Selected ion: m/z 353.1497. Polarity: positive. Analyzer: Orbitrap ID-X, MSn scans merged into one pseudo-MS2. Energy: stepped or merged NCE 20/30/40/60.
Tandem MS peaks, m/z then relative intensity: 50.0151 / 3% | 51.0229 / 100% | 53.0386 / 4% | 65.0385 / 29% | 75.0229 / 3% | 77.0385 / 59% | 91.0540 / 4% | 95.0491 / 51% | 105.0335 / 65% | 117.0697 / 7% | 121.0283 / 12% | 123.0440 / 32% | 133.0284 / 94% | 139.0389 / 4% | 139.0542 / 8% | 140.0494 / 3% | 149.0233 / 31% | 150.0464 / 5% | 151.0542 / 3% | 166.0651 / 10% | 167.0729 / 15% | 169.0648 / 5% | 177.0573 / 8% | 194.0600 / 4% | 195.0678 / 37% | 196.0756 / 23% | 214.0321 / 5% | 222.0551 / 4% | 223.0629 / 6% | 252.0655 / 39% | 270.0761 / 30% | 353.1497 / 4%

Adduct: [M+H]+
Neutral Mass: 352.1423
Formula: C20H20N2O4
Fragments: 133.0284 C8H5O2+, 105.0335 C7H5O+, 95.0491 C6H7O+, 77.0385 C6H5+, 51.0229 C4H3+
Smiles: O=C(O)c1cccc(C(=O)Nc2cccc(C(=O)N3CCCCC3)c2)c1
